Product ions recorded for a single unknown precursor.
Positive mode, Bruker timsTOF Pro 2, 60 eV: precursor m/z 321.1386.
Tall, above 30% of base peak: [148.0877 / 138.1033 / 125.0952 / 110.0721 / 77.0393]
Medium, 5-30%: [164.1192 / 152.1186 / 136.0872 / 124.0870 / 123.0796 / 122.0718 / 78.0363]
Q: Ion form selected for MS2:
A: [M+H]+
Q: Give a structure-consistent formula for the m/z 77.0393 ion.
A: C6H5+
Q: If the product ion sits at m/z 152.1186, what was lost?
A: C7H7NO2S
Q: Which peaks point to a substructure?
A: 77.0393 = phenyl
Q: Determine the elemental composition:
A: C15H20N4O2S
Q: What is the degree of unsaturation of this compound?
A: 8
Q: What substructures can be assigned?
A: sulfonamide; benzene ring
Q: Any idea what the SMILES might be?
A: CC(C)c1nnc2n1CC(NS(=O)(=O)c1ccccc1)CC2
